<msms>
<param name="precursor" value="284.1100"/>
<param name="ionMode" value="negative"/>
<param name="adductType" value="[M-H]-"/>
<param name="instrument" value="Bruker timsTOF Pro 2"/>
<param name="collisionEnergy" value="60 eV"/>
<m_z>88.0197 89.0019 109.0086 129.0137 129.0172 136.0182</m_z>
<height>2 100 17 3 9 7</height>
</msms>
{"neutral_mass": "285.1176", "precursor_ion": "C14H16F2NO3-", "fragments": "129.0172 C6H3F2O-, 89.0019 C6HO-", "formula": "C14H17F2NO3", "rdbe": "6", "groups": "amide, phenol, benzene ring, aryl fluoride", "smiles": "O=C(NCCC1CCCCO1)c1c(F)ccc(O)c1F"}
